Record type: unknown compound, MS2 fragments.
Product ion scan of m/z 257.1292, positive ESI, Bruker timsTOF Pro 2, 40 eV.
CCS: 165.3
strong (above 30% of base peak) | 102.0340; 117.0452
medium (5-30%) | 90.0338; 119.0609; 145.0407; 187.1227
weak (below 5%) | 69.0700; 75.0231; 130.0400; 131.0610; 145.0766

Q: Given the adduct [M+H-H2O]+, what is the neutral mass? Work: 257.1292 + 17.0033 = 274.1325 Da.
Mass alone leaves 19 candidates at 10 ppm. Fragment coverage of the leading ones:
C8H18N8OS +0.2 ppm, 80%
C15H18N2O3 +2.7 ppm, 98%
C10H19ClN6O +5.8 ppm, 27%
C9H19N6O2P +6.5 ppm, 84%
C8H15FN8O2 +8.3 ppm, 84%
Top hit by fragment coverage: C15H18N2O3 [+2.7 ppm, RDBE 8]
Fragment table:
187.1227 C12H15N2+, loss of C3H2O2
145.0407 C8H5N2O+, loss of C7H12O
119.0609 C7H7N2+, loss of C8H10O2
117.0452 C7H5N2+, loss of C8H12O2
102.0340 C7H4N+, loss of C8H13NO2
90.0338 C6H4N+, loss of C9H13NO2
69.0700 C5H9+, loss of C10H8N2O2
The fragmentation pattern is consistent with CCC(CC)(CC(=O)Nc1cccc(C#N)c1)C(=O)O, formula C15H18N2O3.
